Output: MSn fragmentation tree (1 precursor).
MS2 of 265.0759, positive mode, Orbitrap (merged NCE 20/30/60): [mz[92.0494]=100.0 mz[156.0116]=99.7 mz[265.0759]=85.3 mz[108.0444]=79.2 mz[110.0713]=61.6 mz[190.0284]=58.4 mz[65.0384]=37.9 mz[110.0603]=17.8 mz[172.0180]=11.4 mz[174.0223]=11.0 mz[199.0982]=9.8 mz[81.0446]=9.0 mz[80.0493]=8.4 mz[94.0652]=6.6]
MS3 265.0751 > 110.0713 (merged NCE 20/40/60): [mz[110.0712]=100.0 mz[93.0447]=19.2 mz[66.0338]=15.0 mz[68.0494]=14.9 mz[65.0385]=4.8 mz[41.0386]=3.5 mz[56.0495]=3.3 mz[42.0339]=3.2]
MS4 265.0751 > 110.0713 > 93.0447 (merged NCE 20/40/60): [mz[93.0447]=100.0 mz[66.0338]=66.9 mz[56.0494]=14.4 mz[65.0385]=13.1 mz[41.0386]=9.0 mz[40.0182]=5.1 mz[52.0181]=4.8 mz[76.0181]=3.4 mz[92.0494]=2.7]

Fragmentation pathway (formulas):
C11H13N4O2S+ -(C6H5NO2S)-> C5H8N3+ -(H3N)-> C5H5N2+
Question: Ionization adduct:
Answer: [M+H]+
Question: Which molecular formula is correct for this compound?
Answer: C11H12N4O2S
Question: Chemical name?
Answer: sulfamerazine
Question: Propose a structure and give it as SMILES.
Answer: Cc1ccnc(NS(=O)(=O)c2ccc(N)cc2)n1
